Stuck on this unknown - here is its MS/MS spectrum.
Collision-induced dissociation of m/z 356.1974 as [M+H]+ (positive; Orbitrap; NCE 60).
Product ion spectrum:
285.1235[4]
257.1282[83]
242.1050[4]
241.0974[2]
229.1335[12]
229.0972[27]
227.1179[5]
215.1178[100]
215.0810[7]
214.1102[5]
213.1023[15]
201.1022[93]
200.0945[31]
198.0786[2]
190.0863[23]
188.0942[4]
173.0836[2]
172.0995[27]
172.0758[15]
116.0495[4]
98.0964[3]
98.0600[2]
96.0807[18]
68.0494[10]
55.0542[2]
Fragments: 257.1282 C15H17N2O2+, 215.1178 C13H15N2O+, 201.1022 C12H13N2O+, 200.0945 C12H12N2O+, 172.0995 C11H12N2+
Formula: C20H25N3O3
Name: 7-methoxy-4-methyl-2-[2-(pyrrolidine-1-carbonyl)morpholin-4-yl]quinoline
Smiles: COc1ccc2c(C)cc(N3CCOC(C(=O)N4CCCC4)C3)nc2c1
